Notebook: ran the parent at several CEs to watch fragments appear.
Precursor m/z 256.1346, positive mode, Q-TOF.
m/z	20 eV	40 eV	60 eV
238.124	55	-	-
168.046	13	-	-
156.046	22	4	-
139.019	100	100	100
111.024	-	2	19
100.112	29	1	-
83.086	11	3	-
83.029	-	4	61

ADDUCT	[M+H]+
FORMULA	C13H18FNO3
SMILES	Oc1cccc(F)c1C(=O)NCCC(O)C(C)C
